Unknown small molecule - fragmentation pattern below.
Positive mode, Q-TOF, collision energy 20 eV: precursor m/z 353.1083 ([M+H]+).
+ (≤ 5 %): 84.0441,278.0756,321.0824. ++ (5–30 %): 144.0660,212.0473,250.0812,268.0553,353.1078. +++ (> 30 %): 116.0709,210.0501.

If [M+H]+ is correct, the neutral compound is 353.1083 - 1.0073 = 352.1010 Da.
formula_candidates=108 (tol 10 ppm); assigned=C15H17FN4O3S; error=+1.4 ppm; rdbe=9
The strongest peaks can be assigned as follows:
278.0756 C13H13FN3OS+, loss of C2H5NO2
250.0812 C12H13FN3S+, loss of C3H5NO3
210.0501 C9H9FN3S+, loss of C6H9NO3
144.0660 C6H10NO3+, loss of C9H8FN3S
116.0709 C5H10NO2+, loss of C10H8FN3OS
Matched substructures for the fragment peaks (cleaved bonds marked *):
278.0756 *C(C)(C)C(=O)Nc1nnc(Cc2ccc(F)cc2)s1
210.0501 *Nc1nnc(Cc2ccc(F)cc2)s1
144.0660 *C(=O)C(C)(C)NC(=O)OC
116.0709 *C(C)(C)NC(=O)OC
On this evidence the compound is methyl N-[1-({5-[(4-fluorophenyl)methyl]-1,3,4-thiadiazol-2-yl}carbamoyl)-1-methylethyl]carbamate (C15H17FN4O3S), SMILES CC(C)(NC(=O)OC)C(=O)Nc1nnc(Cc2ccc(F)cc2)s1.
